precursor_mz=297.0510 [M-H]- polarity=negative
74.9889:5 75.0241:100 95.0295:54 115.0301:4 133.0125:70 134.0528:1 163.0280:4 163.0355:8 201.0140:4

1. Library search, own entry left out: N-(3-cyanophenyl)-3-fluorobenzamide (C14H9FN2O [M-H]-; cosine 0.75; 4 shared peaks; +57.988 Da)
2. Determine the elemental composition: C16H11FN2OS
3. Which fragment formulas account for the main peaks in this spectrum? 95.0295 C6H4F-; 75.0241 C6H3-
4. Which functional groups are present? amide, benzene ring, thiazole, aryl fluoride
5. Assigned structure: c1ccc(F)c(C(=O)Nc2nc(-c3ccccc3)cs2)c1
6. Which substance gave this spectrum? 2-fluoro-N-(4-phenyl-1,3-thiazol-2-yl)benzamide
7. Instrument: Bruker timsTOF Pro 2
8. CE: 60 eV
9. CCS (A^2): 170.3
